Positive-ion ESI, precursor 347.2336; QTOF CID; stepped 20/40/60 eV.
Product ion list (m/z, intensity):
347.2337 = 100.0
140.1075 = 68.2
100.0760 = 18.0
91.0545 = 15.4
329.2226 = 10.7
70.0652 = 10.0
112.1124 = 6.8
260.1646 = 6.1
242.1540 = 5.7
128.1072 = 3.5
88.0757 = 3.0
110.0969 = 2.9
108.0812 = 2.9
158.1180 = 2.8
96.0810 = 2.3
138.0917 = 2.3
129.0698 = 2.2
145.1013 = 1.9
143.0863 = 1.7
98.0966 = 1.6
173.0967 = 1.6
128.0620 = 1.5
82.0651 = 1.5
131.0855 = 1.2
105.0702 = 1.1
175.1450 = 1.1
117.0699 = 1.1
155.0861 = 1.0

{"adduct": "[M+H]+", "neutral_mass": "346.2256", "precursor_ion": "C20H31N2O3+", "fragments": "140.1075 C8H14NO+, 100.0760 C5H10NO+, 91.0545 C7H7+", "diagnostic_ions": "100.0760 = methylene-morpholinium, 91.0545 = benzyl/tropylium", "formula": "C20H30N2O3", "rdbe": "7", "groups": "amide; alcohol; tertiary amine; benzene ring; morpholine", "smiles": "c1ccccc1C1CC(CC(=O)NCC(C)(O)CN2CCOCC2)C1"}
